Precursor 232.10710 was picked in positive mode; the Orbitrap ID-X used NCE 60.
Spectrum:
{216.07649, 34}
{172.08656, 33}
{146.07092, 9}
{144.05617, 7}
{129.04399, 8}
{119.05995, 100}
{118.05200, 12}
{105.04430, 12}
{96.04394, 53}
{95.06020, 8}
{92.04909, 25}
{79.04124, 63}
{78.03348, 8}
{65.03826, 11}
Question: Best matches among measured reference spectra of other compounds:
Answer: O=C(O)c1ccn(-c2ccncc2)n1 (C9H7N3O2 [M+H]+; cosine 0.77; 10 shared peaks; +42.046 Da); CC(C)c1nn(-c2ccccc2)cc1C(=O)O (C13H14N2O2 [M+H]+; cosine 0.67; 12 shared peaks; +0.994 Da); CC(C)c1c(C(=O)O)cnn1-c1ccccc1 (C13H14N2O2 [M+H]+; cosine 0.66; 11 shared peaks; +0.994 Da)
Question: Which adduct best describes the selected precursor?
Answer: [M+H]+
Question: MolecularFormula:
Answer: C12H13N3O2
Question: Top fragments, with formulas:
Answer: 216.07649 C11H10N3O2+, 119.05995 C7H7N2+, 79.04124 C5H5N+
Question: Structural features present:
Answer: carboxylic acid, pyridine, pyrazole
Question: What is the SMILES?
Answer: CC(C)c1cc(C(=O)O)nn1-c1ccncc1
